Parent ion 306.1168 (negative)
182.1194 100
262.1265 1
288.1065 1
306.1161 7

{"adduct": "[M-H]-", "candidate_formulas": "C16H21NO3S (-0.4 ppm), C11H22ClN5OS (+2.3 ppm), C9H15F6N5 (+3.0 ppm), C13H20ClF2N3O (-7.2 ppm), C11H19ClFN5O2 (+9.6 ppm); 30 CHNOPSFCl formulas within 10 ppm", "formula": "C16H21NO3S", "smiles": "O=C(O)C1CCC2CCCCC2N1C(=O)Cc1ccsc1", "instrument": "Bruker timsTOF Pro 2", "collision_energy": "20/40/60 eV combined", "ccs": "186.6"}
